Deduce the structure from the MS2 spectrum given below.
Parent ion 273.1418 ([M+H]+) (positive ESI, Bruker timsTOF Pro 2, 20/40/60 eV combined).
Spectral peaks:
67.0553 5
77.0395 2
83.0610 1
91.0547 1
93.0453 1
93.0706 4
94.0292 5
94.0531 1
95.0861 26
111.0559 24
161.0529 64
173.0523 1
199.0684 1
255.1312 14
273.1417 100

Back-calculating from [M+H]+, 273.1418 - 1.0073 yields a neutral mass of 272.1345 Da.
How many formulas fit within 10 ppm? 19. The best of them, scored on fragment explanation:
C8H16N8O3 0.0 ppm, 100%
C14H22FO2P +1.4 ppm, 96%
C13H18F2N2O2 +3.3 ppm, 100%
C13H21FN2OS -4.9 ppm, 99%
C16H17FN2O +7.5 ppm, 100%
Fragment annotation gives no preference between C13H18F2N2O2 and C8H16N8O3; C13H18F2N2O2 is the formula (+3.3 ppm, RDBE 5).
Working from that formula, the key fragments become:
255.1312 C13H17F2N2O+, loss of water (H2O)
161.0529 C6H7F2N2O+, loss of C7H12O
111.0559 C5H7N2O+, loss of C8H12F2O
95.0861 C7H11+, loss of C6H8F2N2O2
94.0292 C5H4NO+, loss of C8H15F2NO
67.0553 C5H7+, loss of C8H12F2N2O2
Formula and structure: C13H18F2N2O2; CC1(CO)CCCC1Nc1ccc(OC(F)F)cn1
